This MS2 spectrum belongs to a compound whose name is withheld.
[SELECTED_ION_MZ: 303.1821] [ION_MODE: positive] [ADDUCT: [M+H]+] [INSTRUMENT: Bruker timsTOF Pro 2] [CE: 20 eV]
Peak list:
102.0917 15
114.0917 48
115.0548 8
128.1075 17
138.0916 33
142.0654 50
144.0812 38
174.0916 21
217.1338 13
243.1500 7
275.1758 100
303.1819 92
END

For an [M+H]+ ion, the uncharged species has mass 303.1821 - 1.0073 = 302.1748 Da.
Formula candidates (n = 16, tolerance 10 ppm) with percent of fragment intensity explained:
C16H22N4O2 +1.8 ppm, 100%
C13H23FN4O3 -2.0 ppm, 63%
C9H19FN10O +6.9 ppm, 98%
We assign C16H22N4O2, which fits the MS/MS peaks best (+1.8 ppm; RDBE = 8).
Here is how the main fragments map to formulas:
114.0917 C6H12NO+, loss of C10H11N3O
102.0917 C5H12NO+, loss of C11H11N3O
What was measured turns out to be COCc1cccc(-n2cc(CN3CCOCC3C)nn2)c1, i.e. C16H22N4O2.
